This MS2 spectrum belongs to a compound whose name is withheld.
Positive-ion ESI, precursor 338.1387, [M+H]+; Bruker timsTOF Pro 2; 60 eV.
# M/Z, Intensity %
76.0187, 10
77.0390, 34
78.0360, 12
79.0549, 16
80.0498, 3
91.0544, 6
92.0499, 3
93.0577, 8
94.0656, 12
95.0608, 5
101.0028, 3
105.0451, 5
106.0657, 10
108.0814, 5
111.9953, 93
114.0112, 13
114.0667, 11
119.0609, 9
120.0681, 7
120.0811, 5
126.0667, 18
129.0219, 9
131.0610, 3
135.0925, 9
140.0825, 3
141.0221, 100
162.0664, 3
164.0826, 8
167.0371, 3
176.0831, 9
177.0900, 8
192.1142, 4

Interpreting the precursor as [M+H]+ gives M = 338.1387 - 1.0073, i.e. 337.1314 Da.
Mass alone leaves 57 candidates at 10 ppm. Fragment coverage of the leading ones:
C10H17F2N7O4 +1.2 ppm, 95%
C15H20ClN5O2 +2.6 ppm, 97%
C14H20N5O3P +3.1 ppm, 97%
C13H16FN7O3 +4.6 ppm, 97%
Fragments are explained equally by C15H20ClN5O2 and C14H20N5O3P; identified formula C15H20ClN5O2 (+2.6 ppm, RDBE 8).
Sub-formulas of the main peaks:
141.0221 C6H6ClN2+, loss of C9H15N3O2
126.0667 C5H8N3O+, loss of C10H13ClN2O
111.9953 C5H3ClN+, loss of C10H18N4O2
79.0549 C6H7+, loss of C9H14ClN5O2
77.0390 C6H5+, loss of C9H16ClN5O2
Matched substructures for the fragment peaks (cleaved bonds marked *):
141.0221 *CNc1ccc(Cl)cn1
126.0667 *C(*)c1nn(C)c(=O)n1C
111.9953 *c1ccc(Cl)cn1
The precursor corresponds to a C15H20ClN5O2 species with structure Cn1nc(C2CC(O)C(CNc3ccc(Cl)cn3)C2)n(C)c1=O.
